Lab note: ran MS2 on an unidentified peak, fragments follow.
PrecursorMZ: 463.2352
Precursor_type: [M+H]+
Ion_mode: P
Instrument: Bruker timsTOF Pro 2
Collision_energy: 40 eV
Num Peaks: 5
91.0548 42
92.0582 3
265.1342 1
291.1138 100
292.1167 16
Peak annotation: 291.1138 C18H15N2O2+, 91.0548 C7H7+. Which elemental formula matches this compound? C26H30N4O4. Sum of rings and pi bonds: 14. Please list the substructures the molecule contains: amide, methoxy, carbamate, benzene ring, piperidine, pyrazole. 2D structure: CCOC(=O)N1CCC(NC(=O)c2cn(Cc3ccccc3)nc2-c2ccc(OC)cc2)CC1. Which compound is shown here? ethyl 4-[1-benzyl-3-(4-methoxyphenyl)-1H-pyrazole-4-amido]piperidine-1-carboxylate.
